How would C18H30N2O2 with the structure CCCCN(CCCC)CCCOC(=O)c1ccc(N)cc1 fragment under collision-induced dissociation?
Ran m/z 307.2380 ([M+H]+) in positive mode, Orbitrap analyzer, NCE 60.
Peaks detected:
+++ over 30% | 120.0443 [C7H6NO+]
++ 5 to 30% | 58.0650 / 92.0493 [C6H6N+] / 100.1119 [C6H14N+]
+ up to 5% | 65.0384 [C5H5+] / 110.0599 [C6H8NO+] / 142.1590 [C9H20N+] / 178.0864 [C10H12NO2+]
